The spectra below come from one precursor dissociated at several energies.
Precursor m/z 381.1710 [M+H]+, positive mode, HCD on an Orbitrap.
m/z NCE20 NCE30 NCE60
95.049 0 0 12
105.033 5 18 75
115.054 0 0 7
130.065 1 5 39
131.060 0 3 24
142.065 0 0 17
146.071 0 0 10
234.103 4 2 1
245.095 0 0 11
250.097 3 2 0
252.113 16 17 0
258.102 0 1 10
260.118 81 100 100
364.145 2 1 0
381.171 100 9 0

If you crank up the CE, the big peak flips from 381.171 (C24H21N4O+) to 260.118 (C17H14N3+).
{"fragments": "260.118 C17H14N3+; 252.113 C15H14N3O+; 146.071 C8H8N3+; 142.065 C10H8N+; 131.060 C8H7N2+; 130.065 C9H8N+; 105.033 C7H5O+", "formula": "C24H20N4O", "smiles": "c12ccccc1[nH]cc2CC(NC(=O)c1ccccc1)c1nc2ccccc2[nH]1"}
